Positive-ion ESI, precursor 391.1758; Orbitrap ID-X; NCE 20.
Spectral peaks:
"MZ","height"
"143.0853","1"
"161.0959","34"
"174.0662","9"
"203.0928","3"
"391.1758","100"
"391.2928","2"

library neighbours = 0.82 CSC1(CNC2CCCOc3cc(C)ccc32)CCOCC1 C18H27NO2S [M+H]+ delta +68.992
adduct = [M+H]+
candidate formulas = C15H32Cl2N2O5 (-0.8 ppm), C22H22N4O3 (-1.7 ppm), C15H19FN10O2 (+2.2 ppm), C12H23ClF4N8 (+3.8 ppm); 56 CHNOPSFCl formulas within 5 ppm
formula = C22H22N4O3
fragments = 203.0928 C10H11N4O+; 174.0662 C9H8N3O+; 161.0959 C11H13O+
rdbe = 14
smiles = O=C(N1CC(c2nc(-c3ccncc3)no2)C1)C1(c2ccccc2)CCOCC1
